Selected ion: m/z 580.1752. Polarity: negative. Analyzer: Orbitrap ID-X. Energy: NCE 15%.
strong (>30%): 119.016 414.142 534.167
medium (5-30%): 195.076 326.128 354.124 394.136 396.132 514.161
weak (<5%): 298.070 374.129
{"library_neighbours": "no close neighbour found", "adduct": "[M+HCOO]-", "neutral_mass": "535.1764", "formula": "C23H29F4N3O5S", "smiles": "CCC(NC(=O)C(CS(=O)(=O)CC1CC1)NC(c1ccc(F)cc1)C(F)(F)F)C(=O)C(=O)NC1CC1"}
